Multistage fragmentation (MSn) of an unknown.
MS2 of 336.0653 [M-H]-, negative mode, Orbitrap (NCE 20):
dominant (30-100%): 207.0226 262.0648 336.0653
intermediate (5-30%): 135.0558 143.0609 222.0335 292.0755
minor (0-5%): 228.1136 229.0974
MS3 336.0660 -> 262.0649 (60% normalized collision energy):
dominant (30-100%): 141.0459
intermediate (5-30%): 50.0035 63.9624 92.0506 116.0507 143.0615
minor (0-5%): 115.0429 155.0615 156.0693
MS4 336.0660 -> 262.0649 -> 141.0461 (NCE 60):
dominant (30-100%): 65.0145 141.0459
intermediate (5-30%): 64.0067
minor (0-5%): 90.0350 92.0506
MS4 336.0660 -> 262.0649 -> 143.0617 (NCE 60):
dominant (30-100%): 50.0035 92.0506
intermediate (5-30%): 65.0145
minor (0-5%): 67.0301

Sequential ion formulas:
C14H14N3O5S- -(C2H2O3)-> C12H12N3O2S- -(C3H7NO2S)-> C9H5N2-
C14H14N3O5S- -(C2H2O3)-> C12H12N3O2S- -(C3H5NO2S)-> C9H7N2-
1. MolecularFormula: C14H15N3O5S
2. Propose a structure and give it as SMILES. O=C(O)C1(NS(=O)(=O)c2cnn(-c3ccccc3)c2)CCOC1
